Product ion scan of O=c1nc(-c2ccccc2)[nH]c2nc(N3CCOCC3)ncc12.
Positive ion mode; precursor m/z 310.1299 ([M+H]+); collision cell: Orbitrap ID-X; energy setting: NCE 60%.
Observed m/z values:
high, >30%: [95.024, 266.104 [C14H12N5O+]]
mid, 5-30%: [68.013, 104.049, 146.035, 163.061, 207.088, 224.082, 225.077 [C12H9N4O+], 239.093, 310.130 [C16H16N5O2+]]
